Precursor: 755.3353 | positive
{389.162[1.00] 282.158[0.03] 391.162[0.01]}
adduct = [2M+Na]+
formula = C17H26N4O3S
groups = amide; sulfonamide; pyrazole
smiles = Cn1ncc2c1CCN(S(C)(=O)=O)C2C(=O)NCC1(CC2CC2)CC1
instrument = Bruker timsTOF Pro 2
collision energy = stepped 20/40/60 eV
ccs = 273.6
